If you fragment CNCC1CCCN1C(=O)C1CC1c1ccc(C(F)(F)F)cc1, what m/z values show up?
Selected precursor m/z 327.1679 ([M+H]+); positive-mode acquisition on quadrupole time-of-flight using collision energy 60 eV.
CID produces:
mz,intensity,formula
84.081,302,C5H10N+
115.055,232,
116.063,385,
127.055,631,
144.058,480,C10H8O+
145.048,449,
159.043,248,C8H6F3+
164.044,319,
165.052,999,
185.058,167,C10H8F3+
193.047,639,C11H7F2O+
195.043,630,C11H6F3+
Collision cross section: 183.9
